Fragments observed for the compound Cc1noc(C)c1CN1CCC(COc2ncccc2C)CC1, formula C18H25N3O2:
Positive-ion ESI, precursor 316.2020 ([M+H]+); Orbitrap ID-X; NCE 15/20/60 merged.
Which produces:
ProductMz;Abund
43.018;21
68.049;491
98.096;569
110.060;225
207.149;999
316.202;78
